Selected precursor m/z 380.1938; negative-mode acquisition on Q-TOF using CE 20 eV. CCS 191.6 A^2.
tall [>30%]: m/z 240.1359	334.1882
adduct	[M+HCOO]-
formula	C16H25N5O3
precursor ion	C17H26N5O5-
smiles	Cc1n[nH]cc1CNC(=O)C1CC(=O)N(CCN2CCOCC2)C1
